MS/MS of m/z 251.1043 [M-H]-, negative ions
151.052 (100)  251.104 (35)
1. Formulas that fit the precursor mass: C12H16N2O4 (+2.3 ppm), C10H18F2N2OS (+3.1 ppm), C13H17FN2S (+7.7 ppm); 15 CHNOPSFCl formulas within 10 ppm
2. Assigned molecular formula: C12H16N2O4
3. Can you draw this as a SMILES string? COc1ccnc(C(=O)NC(C)C(C)C(=O)O)c1
4. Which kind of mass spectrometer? Bruker timsTOF Pro 2
5. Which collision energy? 20 eV
6. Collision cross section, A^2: 159.7
